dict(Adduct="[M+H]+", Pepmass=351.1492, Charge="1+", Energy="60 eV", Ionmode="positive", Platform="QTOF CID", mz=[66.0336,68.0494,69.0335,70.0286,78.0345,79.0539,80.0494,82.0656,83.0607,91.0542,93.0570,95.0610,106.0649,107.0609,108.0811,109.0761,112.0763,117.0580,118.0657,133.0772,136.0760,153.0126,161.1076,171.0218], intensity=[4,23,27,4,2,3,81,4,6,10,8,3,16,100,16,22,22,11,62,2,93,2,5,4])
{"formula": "C16H22N4O3S", "smiles": "c1(C2CS(=O)(=O)CCN2C(=O)CCCn2cccc2)cnn(C)c1"}
